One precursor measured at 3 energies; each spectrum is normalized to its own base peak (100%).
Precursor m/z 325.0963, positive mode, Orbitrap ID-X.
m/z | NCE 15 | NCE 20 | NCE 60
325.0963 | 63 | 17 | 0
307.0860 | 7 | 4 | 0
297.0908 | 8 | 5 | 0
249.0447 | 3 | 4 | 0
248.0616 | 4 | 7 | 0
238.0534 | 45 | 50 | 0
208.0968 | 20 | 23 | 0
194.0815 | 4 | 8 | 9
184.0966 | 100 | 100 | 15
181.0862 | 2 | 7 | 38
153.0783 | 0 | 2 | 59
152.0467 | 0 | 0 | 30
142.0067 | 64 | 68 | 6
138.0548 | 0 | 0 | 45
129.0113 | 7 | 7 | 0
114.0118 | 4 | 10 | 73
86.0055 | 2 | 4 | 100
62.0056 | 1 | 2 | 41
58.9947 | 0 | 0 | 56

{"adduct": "[M+H]+", "fragments": "238.0534 C11H12NO3S+, 208.0968 C11H14NO3+, 184.0966 C9H14NO3+, 153.0783 C8H11NO2+, 152.0467 C8H8O3+, 142.0067 C4H4N3OS+, 138.0548 C7H8NO2+, 114.0118 C3H4N3S+", "formula": "C13H16N4O4S", "smiles": "COc1cc(NC(=O)CSc2cn[nH]n2)cc(OC)c1OC"}
